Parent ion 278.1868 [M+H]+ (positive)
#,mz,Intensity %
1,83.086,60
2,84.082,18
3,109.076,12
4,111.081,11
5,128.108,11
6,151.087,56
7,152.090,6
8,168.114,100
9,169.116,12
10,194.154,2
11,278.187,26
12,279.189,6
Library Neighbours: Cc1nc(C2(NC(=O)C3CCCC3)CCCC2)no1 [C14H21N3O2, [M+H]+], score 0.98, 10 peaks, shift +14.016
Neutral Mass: 277.1790
Formula: C15H23N3O2
Fragments: 168.114 C8H14N3O+, 151.087 C8H11N2O+, 109.076 C6H9N2+, 84.082 C5H10N+, 83.086 C6H11+
Rdbe: 6
Smiles: Cc1nc(C2(NC(=O)C3CCCCC3)CCCC2)no1
Instrument: Bruker timsTOF Pro 2
Collision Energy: 20 eV
Ccs: 166.8
